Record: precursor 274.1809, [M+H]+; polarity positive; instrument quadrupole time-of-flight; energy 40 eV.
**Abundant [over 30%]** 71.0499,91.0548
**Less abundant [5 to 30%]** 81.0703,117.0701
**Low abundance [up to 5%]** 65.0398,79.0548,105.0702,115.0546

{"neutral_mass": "273.1729", "candidate_formulas": "C10H23N7S (+0.2 ppm), C14H24FNO3 (-1.5 ppm), C17H23NO2 (+2.7 ppm), C12H24ClN5 (+5.9 ppm), C10H20FN7O (+8.4 ppm); 8 CHNOPSFCl formulas within 10 ppm", "formula": "C17H23NO2", "precursor_ion": "C17H24NO2+", "fragments": "117.0701 C9H9+; 91.0548 C7H7+; 81.0703 C6H9+; 71.0499 C4H7O+", "smiles": "O=C(NC1CCC(Cc2ccccc2)C1)C1CCCO1", "name": "(2S)-N-(3-benzylcyclopentyl)oxolane-2-carboxamide"}
